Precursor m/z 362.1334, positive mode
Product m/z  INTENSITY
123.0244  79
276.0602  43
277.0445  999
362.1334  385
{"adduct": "[M+H]+", "formula": "C18H20FN3O2S", "fragments": "277.0445 C13H10FN2O2S+, 276.0602 C13H11FN3OS+, 123.0244 C7H4FO+", "smiles": "O=C(CCc1csc(NC(=O)c2ccc(F)cc2)n1)NC1CCCC1", "instrument": "Orbitrap ID-X", "collision_energy": "20% (normalized)"}
